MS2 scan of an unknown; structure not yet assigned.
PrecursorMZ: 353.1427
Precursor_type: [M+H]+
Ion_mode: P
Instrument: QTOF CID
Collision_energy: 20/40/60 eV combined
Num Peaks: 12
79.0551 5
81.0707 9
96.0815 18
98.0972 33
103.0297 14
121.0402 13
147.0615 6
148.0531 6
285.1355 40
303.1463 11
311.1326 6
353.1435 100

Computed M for [M+H]+: 353.1427 - 1.0073 = 352.1354
At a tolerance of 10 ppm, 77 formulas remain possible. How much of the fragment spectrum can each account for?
C9H18F2N10OS +0.1 ppm, 100%
C13H19F3N4O4 -1.2 ppm, 100%
C16H18F2N4O3 +2.1 ppm, 100%
C14H23F2N2O4P -2.6 ppm, 100%
C15H23ClF2N2O3 -3.1 ppm, 100%
Coverage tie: C16H18F2N4O3 and C13H19F3N4O4. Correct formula C16H18F2N4O3, mass error +2.1 ppm, RDBE 9.
Consistent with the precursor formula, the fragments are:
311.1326 C14H17F2N4O2+, loss of ketene (C2H2O)
303.1463 C15H19N4O3+, loss of CF2
98.0972 C6H12N+, loss of C10H7F2N3O3
96.0815 C6H10N+, loss of C10H9F2N3O3
81.0707 C6H9+, loss of C10H10F2N4O3
Possible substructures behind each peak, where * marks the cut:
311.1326 *NC(c1nc(-c2ccnc(OC(F)F)c2)no1)C1CCCC1
303.1463 *Oc1cc(-c2noc(C(NC(C)=O)C3CCCC3)n2)ccn1
98.0972 *NC(*)C1CCCC1
96.0815 *NC(*)C1CCCC1
So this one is N-[cyclopentyl({3-[2-(difluoromethoxy)pyridin-4-yl]-1,2,4-oxadiazol-5-yl})methyl]acetamide, C16H18F2N4O3, with SMILES CC(=O)NC(c1nc(-c2ccnc(OC(F)F)c2)no1)C1CCCC1.
